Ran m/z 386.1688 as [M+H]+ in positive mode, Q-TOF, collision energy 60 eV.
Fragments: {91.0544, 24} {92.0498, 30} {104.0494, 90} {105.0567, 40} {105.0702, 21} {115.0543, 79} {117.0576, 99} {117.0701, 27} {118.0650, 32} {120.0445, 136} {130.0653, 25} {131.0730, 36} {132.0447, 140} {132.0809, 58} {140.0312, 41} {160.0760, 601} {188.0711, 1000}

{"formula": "C21H21F2N3O2", "smiles": "O=C(NC1CCN(c2c(F)cccc2F)C1)c1ccc(N2CCCC2=O)cc1", "name": "N-[1-(2,6-difluorophenyl)pyrrolidin-3-yl]-4-(2-oxopyrrolidin-1-yl)benzamide"}
